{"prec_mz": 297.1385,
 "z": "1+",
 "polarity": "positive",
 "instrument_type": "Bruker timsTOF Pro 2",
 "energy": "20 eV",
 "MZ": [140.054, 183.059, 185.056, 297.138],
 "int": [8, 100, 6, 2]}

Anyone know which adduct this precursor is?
[M+H]+
Neutral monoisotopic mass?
296.1307
Candidate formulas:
C13H26ClO3P (+1.4 ppm), C13H20N4O2S (+1.8 ppm), C18H17FN2O (-4.3 ppm), C20H21Cl (-6.6 ppm); 27 CHNOPSFCl formulas within 10 ppm
Based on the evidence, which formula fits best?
C13H20N4O2S
Assign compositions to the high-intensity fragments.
183.059 C8H11N2OS+, 140.054 C7H10NS+
Ring/double-bond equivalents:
6
Top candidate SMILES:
CCN1CN(C(=O)NCC(C)c2nc(C)cs2)CC1=O
